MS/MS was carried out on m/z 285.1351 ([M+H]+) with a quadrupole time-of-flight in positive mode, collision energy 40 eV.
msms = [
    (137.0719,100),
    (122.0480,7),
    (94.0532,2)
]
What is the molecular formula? C15H16N4O2
SMILES: CC(C)c1cc(C(=O)N2CC(=O)Nc3ccccc32)n[nH]1
